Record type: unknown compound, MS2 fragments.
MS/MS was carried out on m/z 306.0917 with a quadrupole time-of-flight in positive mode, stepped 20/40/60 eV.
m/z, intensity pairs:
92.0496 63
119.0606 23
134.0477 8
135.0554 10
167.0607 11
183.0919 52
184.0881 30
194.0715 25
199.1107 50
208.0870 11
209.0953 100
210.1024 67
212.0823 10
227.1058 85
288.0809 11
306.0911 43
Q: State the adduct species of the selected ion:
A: [M+H]+
Q: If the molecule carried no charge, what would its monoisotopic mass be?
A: 305.0834
Q: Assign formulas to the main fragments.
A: 227.1058 C13H13N3O+, 210.1024 C13H12N3+, 209.0953 C13H11N3+, 183.0919 C12H11N2+, 92.0496 C6H6N+
Q: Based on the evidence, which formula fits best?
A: C14H15N3O3S
Q: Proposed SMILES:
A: Cc1cccc(C(=O)Nc2ccccc2NS(C)(=O)=O)n1
Q: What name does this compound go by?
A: N-(2-methanesulfonamidophenyl)-6-methylpyridine-2-carboxamide
